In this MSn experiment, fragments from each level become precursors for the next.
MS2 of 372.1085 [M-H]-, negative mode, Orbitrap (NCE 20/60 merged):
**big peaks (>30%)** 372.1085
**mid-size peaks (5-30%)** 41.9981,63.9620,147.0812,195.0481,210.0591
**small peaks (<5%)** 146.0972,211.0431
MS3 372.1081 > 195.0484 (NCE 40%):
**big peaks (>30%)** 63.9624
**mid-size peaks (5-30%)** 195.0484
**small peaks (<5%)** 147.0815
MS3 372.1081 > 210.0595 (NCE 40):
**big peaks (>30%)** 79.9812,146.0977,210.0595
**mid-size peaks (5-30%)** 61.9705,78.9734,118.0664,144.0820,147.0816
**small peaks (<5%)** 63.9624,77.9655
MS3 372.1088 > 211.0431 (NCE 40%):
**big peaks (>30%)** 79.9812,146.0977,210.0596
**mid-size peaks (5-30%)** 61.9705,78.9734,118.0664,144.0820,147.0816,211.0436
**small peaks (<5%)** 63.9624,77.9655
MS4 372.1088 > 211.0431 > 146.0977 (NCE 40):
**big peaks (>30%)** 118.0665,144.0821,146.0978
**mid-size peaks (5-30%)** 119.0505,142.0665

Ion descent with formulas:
C17H20F2NO4S- -(C7H9F2NO2)-> C10H11O2S-
C17H20F2NO4S- -(C7H8F2O2)-> C10H12NO2S-
Question: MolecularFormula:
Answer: C17H21F2NO4S
Question: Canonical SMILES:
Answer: O=C(NS(=O)(=O)c1ccc2c(c1)CCCC2)C(F)(F)C1CCOCC1
Question: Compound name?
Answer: 2,2-difluoro-2-(oxan-4-yl)-N-(5,6,7,8-tetrahydronaphthalene-2-sulfonyl)acetamide
